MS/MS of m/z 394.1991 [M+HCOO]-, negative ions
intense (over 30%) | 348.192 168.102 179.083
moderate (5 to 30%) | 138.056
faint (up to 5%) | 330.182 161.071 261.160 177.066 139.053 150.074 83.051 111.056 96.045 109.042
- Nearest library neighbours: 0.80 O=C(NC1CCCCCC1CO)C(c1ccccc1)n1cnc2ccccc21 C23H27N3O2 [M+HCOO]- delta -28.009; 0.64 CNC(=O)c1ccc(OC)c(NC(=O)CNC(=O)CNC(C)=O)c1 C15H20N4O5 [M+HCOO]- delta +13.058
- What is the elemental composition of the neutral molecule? C18H27N3O4
- Ion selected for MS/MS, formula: C19H28N3O6-
- Molecular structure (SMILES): Cc1noc(C2CC(O)C(CNC(=O)C3(C4CC4)CCOCC3)C2)n1
- MS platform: Bruker timsTOF Pro 2
- CE: 40 eV
- CCS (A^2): 199.0
